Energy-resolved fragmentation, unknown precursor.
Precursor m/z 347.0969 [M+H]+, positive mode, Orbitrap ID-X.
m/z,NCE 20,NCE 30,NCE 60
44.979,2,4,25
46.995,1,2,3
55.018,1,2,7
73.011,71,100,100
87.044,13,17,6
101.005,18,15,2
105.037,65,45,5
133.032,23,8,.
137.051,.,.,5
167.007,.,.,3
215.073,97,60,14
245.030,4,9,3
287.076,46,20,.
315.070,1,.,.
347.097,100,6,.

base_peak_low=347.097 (C16H16FN4O2S+); base_peak_high=73.011 (C3H5S+)
{"fragments": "287.076 C14H12FN4S+, 215.073 C11H8FN4+, 133.032 C5H9O2S+, 105.037 C4H9OS+, 101.005 C4H5OS+, 87.044 C4H7O2+, 73.011 C3H5S+", "formula": "C16H15FN4O2S", "smiles": "CCC(Sc1ccc2nnc(-c3cccc(F)c3)n2n1)C(=O)OC"}
